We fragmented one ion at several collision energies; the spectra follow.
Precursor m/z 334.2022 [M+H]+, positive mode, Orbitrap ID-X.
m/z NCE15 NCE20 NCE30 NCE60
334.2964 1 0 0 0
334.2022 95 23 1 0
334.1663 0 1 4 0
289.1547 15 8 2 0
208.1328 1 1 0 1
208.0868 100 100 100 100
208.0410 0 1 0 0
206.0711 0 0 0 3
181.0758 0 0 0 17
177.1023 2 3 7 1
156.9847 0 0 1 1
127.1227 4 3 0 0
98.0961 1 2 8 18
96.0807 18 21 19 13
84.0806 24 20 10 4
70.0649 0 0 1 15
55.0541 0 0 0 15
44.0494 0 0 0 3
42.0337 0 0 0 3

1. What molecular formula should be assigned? C20H23N5
2. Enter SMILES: CN1CCC(CN(C)c2nc(-c3cccnc3)nc3ccccc23)C1
